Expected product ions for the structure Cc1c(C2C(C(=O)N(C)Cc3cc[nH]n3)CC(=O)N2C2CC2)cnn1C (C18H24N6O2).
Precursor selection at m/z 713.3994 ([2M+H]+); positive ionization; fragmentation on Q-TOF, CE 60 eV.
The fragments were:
over 30%: 246.124 / 218.129 / 150.055. 5 to 30%: 261.135 / 220.109 / 164.119 / 161.070 / 112.088 / 81.045. up to 5%: 220.146 / 204.077 / 190.098 / 175.123 / 149.073 / 135.092 / 133.076.
